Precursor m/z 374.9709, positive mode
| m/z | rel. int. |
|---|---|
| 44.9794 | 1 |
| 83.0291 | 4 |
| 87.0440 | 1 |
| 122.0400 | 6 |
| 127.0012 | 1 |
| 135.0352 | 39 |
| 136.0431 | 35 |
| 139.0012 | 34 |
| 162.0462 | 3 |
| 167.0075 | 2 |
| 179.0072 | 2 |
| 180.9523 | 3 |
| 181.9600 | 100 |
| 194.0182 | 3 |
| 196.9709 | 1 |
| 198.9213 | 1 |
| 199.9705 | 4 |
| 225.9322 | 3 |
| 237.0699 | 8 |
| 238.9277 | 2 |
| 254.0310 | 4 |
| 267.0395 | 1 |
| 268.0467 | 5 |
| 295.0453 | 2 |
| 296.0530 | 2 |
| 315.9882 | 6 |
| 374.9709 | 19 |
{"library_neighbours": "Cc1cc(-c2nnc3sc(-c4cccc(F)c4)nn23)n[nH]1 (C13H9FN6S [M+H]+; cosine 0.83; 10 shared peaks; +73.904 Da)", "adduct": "[M+H]+", "formula": "C15H8BrFN4S", "smiles": "Fc1ccccc1-c1nn2c(-c3ccccc3Br)nnc2s1", "instrument": "Orbitrap ID-X", "collision_energy": "NCE 45"}
